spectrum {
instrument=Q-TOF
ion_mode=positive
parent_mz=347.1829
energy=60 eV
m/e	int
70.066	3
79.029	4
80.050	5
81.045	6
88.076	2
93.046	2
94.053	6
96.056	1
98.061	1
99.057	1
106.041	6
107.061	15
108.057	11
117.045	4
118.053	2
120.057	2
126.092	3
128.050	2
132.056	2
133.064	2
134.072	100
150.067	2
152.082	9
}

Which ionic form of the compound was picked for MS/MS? [M+H]+. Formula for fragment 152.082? C7H10N3O+. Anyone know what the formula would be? C16H22N6O3. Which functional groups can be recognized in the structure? amide; tertiary amine; morpholine. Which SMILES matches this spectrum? Cc1cc(NC(=O)C(C)N2CCOC(CNc3cccnn3)C2)no1.
